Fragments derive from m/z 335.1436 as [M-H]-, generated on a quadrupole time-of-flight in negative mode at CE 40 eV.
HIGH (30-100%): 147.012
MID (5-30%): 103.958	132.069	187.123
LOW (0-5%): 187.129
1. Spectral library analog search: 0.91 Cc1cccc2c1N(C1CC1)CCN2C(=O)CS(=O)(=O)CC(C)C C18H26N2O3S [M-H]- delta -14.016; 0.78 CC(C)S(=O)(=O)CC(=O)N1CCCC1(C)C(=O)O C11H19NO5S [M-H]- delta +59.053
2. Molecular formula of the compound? C17H24N2O3S
3. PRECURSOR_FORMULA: C17H23N2O3S-
4. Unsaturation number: 7
5. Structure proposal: CCCS(=O)(=O)CC(=O)N1CCN(CC2CC2)c2ccccc21
